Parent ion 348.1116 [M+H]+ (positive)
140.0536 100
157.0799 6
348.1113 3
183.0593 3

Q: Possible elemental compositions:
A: C10H18ClN9OS (-0.1 ppm), C23H13N3O (-4.4 ppm), C13H16F3N5OS (+4.5 ppm), C15H15ClFN7 (-5.3 ppm), C9H23FN5O2PS2 (+8.2 ppm); 83 CHNOPSFCl formulas within 10 ppm
Q: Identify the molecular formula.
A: C13H16F3N5OS
Q: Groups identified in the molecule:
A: urea; pyrazole; thiazole; trifluoromethyl
Q: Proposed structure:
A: Cc1cnc(C(C)(C)NC(=O)Nc2cnn(CC(F)(F)F)c2)s1
Q: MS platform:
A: Bruker timsTOF Pro 2
Q: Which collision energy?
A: 20 eV
